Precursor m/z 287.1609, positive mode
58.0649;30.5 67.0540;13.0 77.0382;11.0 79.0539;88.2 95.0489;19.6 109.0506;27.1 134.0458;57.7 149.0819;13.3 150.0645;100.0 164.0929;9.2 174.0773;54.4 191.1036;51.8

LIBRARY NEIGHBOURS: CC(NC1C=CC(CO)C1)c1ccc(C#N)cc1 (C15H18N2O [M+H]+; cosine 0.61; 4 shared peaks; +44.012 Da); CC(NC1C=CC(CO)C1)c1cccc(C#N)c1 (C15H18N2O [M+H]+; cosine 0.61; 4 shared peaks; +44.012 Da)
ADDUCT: [M+H]+
CANDIDATE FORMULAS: C14H26N2S2 (-0.4 ppm), C10H23FN2O6 (-1.4 ppm), C14H18N6O (-2.0 ppm), C9H18F4N6 (+2.5 ppm); 9 CHNOPSFCl formulas within 5 ppm
FORMULA: C14H18N6O
FRAGMENTS: 191.1036 C8H11N6+, 174.0773 C8H8N5+, 150.0645 C5H6N6+, 134.0458 C5H4N5+, 79.0539 C6H7+
CLASS: Cyclopentyl nucleosides
SMILES: Nc1nc(NC2CC2)c2ncn(C3C=CC(CO)C3)c2n1
NAME: abacavir
INSTRUMENT: Orbitrap ID-X
COLLISION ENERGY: NCE 60%
